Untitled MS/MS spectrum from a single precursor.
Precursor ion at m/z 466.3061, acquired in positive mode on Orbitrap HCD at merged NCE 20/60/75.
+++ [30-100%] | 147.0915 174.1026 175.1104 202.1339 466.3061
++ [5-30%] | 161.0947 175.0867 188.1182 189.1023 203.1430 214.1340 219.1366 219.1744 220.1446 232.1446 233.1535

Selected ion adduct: [M+H]+. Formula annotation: C28H39N3O3. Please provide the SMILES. Cc1cc2nc(NCCCO)n(CC(=O)c3cc(C(C)(C)C)c(O)c(C(C)(C)C)c3)c2cc1C.
